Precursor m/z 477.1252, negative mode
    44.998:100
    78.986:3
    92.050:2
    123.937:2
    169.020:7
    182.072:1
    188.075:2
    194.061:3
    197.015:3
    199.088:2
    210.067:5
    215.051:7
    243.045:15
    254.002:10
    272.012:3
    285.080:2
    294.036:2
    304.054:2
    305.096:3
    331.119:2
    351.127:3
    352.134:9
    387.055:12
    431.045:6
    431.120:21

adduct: [M+HCOO]-
formula: C22H25ClN2O3S
smiles: c1ccc(CN(c2ccc(C(=O)NC3CC4CCC3C4)cc2)S(C)(=O)=O)c(Cl)c1
instrument: Orbitrap ID-X, MSn scans merged into one pseudo-MS2
collision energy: NCE 15/20/40/60 merged
